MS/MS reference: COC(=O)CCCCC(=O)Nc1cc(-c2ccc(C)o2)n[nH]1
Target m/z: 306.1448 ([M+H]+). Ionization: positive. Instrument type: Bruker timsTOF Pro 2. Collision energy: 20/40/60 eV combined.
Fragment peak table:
111.045; 6 / 119.059; 3 / 120.053; 5 / 121.063; 4 / 122.071; 10 / 164.083; 100 / 228.114; 6 / 230.130; 14 / 256.109; 5 / 274.119; 8 / 306.146; 6
